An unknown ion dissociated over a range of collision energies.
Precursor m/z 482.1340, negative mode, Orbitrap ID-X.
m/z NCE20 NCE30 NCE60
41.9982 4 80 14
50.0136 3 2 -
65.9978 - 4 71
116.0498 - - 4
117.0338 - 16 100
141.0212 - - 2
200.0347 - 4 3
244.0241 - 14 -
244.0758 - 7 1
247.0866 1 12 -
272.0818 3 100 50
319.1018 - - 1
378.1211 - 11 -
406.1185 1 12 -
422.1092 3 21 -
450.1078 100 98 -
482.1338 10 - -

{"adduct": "[M-H]-", "fragments": "450.1078 C26H16N3O5-, 406.1185 C25H16N3O3-, 272.0818 C17H10N3O-, 247.0866 C16H11N2O-, 41.9982 CNO-", "formula": "C27H21N3O6", "smiles": "COC(=O)c1ccc(C(=O)OC)c(NC(=O)c2c(-c3ccccc3)c(-c3ccccc3)n[nH]c2=O)c1"}
